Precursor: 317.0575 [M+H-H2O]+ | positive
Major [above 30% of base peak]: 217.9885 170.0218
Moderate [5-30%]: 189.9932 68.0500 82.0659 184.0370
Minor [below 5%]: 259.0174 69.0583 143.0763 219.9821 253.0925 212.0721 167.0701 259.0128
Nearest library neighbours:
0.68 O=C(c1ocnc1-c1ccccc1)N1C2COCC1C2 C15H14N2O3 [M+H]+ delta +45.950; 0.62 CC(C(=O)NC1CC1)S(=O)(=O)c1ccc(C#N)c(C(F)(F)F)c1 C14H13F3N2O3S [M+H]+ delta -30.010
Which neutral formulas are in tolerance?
C13H13F3N2O3S (+2.7 ppm), C7H14Cl2F2N8O (-8.3 ppm), C10H15Cl2F3N4O (+9.8 ppm); 107 CHNOPSFCl formulas within 10 ppm
Which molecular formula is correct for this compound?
C13H13F3N2O3S
What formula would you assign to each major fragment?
217.9885 C8H3F3NOS+, 189.9932 C7H3F3NS+, 170.0218 C8H3F3N+
Q: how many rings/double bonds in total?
7
Contained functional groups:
alcohol, nitrile, sulfonamide, benzene ring, trifluoromethyl
Candidate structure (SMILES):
CN(C1(CO)CC1)S(=O)(=O)c1ccc(C(F)(F)F)cc1C#N
Instrument:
Bruker timsTOF Pro 2
Energy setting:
40 eV
Collision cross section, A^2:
159.8
